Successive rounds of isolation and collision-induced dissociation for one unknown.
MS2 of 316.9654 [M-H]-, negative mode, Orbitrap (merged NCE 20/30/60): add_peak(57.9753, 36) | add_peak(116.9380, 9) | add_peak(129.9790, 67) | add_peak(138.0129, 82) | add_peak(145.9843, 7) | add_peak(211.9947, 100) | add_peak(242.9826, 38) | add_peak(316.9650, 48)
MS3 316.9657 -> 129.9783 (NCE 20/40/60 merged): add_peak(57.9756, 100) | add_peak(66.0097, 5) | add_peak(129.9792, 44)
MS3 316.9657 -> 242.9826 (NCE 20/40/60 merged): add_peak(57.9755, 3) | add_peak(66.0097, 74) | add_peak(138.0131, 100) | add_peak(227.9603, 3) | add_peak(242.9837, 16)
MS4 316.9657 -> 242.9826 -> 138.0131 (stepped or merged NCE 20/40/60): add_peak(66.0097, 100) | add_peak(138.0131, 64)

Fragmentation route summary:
C9H9N4OS4- -(C5H5N3OS2)-> C4H4NS2-
C9H9N4OS4- -(C2H2OS)-> C7H7N4S3-
Formula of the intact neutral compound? C9H10N4OS4
Annotation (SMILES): S(C)c1nnc(NC(=O)CSc2nc(C)cs2)s1
